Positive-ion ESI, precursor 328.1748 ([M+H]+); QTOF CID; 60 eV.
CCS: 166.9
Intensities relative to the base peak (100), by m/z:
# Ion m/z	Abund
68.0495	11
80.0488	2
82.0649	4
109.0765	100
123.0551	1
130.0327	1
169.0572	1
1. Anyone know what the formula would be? C15H20F3N5
2. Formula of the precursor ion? C15H21F3N5+
3. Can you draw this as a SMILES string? Cc1nn(C)cc1CNCC1CCc2nc(C(F)(F)F)cn2C1
